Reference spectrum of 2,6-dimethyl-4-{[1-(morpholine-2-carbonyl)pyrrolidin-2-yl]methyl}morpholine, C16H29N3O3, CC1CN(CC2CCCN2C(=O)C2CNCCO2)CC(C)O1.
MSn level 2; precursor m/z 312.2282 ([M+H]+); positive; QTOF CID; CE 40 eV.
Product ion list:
197.1294=1.000
112.0762=0.587
84.0809=0.296
140.1078=0.218
154.0870=0.198
86.0602=0.159
142.0868=0.110
140.0707=0.035
82.0652=0.025
96.0813=0.024
Collision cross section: 177.0
